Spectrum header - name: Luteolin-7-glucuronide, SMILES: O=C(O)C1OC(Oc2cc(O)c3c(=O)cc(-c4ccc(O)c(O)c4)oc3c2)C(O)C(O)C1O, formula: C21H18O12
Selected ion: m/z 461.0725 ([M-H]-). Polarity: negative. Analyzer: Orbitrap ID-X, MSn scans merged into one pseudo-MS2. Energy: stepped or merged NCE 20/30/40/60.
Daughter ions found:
59.0137 3
63.0239 10
65.0032 7
71.0137 2
83.0138 2
85.0294 3
107.0139 6
109.0295 3
113.0242 4
121.0296 2
132.0217 3
133.0295 40
149.0245 4
151.0037 11
175.0399 5
199.0397 5
217.0501 3
285.0389 100
461.0700 8
